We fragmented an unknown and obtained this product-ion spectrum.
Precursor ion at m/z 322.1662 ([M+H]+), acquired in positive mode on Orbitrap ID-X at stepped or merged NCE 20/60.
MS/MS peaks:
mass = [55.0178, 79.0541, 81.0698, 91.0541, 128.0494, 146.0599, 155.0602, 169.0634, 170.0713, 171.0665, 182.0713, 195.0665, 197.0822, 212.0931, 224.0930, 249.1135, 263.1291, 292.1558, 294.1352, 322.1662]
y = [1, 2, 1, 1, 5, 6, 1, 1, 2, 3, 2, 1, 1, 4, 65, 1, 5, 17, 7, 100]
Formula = C18H19N5O
Smiles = c1ccc(-c2cc(N3CCC4(CCO4)CC3)n3ncnc3n2)cc1
